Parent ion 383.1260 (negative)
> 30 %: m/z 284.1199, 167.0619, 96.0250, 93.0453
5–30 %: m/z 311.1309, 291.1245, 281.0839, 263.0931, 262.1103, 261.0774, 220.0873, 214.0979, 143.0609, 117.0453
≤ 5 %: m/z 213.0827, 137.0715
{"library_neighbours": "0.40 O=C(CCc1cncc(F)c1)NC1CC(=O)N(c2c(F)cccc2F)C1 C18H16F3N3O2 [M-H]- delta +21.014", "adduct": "[M-H]-", "neutral_mass": "384.1346", "candidate_formulas": "C21H16N6O2 (-0.5 ppm), C12H18FN10O2P (-0.8 ppm), C18H17FN6O3 (-3.5 ppm); 66 CHNOPSFCl formulas within 5 ppm", "formula": "C18H17FN6O3", "precursor_ion": "C18H16FN6O3-", "groups": "carboxylic acid; amide; pyridine; aryl fluoride", "smiles": "CCN(CCc1cn(-c2cncc(C(=O)O)c2)nn1)C(=O)c1cncc(F)c1", "name": "5-(4-{2-[N-ethyl-1-(5-fluoropyridin-3-yl)formamido]ethyl}-1H-1,2,3-triazol-1-yl)pyridine-3-carboxylic acid", "instrument": "Orbitrap ID-X", "collision_energy": "NCE 30"}
